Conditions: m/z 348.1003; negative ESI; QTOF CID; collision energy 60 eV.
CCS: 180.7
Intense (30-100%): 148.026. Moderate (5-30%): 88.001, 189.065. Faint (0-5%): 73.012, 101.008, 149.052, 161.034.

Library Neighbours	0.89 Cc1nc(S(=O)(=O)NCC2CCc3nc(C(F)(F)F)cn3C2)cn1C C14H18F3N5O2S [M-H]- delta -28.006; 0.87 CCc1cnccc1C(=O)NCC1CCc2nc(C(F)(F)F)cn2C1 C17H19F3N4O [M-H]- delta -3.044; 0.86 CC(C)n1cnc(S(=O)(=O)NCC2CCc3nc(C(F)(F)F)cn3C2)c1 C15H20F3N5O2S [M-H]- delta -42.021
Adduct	[M-H]-
Neutral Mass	349.1072
Formula	C14H18F3N3O2S
Fragments	189.065 C8H8F3N2-
Groups	amide; alcohol; thioether; imidazole; trifluoromethyl
Smiles	O=C(NCC1CCc2nc(C(F)(F)F)cn2C1)C1(O)CCSC1
